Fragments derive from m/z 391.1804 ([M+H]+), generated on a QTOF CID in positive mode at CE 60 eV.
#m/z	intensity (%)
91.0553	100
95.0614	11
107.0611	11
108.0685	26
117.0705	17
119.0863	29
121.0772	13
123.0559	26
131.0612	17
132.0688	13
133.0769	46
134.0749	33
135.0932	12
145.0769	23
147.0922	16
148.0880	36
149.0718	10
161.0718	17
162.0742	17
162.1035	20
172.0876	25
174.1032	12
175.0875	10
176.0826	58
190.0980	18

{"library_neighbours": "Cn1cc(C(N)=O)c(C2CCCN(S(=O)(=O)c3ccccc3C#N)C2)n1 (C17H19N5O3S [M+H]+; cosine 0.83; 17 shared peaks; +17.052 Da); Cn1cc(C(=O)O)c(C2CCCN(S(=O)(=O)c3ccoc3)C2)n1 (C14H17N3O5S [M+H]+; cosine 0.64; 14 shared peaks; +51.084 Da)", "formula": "C19H26N4O3S", "fragments": "176.0826 C9H10N3O+; 172.0876 C10H10N3+; 148.0880 C8H10N3+; 133.0769 C8H9N2+; 123.0559 C6H7N2O+; 119.0863 C9H11+; 108.0685 C6H8N2+; 91.0553 C7H7+", "diagnostic_ions": "91.0553 = benzyl/tropylium", "smiles": "CC(C)c1cccc(S(=O)(=O)N2CCCC(c3nn(C)cc3C(N)=O)C2)c1"}
